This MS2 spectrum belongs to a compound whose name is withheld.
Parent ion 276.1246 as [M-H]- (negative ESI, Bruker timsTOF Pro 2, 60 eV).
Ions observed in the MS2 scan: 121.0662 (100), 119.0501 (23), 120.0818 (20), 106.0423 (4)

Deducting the [M-H]- adduct from the precursor gives 276.1246 + 1.0073 = 277.1319 Da.
Tolerance 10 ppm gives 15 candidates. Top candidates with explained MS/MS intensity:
C15H19NO4 +1.7 ppm, 100%
C16H15N5 -3.1 ppm, 100%
C15H20ClN3 -9.7 ppm, 100%
C15H19NO4 and C16H15N5 explain the fragments about equally well. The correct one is C15H19NO4 (+1.7 ppm, RDBE 7).
Main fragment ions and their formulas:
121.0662 C8H9O-, loss of C7H9NO3
120.0818 C8H10N-, loss of C7H8O4
119.0501 C8H7O-, loss of C7H11NO3
106.0423 C7H6O-, loss of C8H12NO3
Output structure Cc1ccc(OCC(=O)N2CCC(C(=O)O)C2)cc1C, formula C15H19NO4.
